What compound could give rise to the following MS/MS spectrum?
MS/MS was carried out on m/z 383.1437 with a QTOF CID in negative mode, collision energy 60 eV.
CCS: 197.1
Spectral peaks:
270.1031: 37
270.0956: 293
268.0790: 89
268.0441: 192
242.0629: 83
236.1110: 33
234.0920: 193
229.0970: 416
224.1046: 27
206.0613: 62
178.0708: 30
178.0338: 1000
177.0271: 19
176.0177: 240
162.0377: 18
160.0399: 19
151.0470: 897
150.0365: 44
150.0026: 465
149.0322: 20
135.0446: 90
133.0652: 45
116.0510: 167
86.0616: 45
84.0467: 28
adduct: [M-H]-
formula: C21H24N2O3S
name: 4-methyl-N-[3-(morpholine-4-carbonyl)-4,5,6,7-tetrahydro-1-benzothiophen-2-yl]benzamide
smiles: c12sc(NC(=O)c3ccc(C)cc3)c(C(=O)N3CCOCC3)c1CCCC2
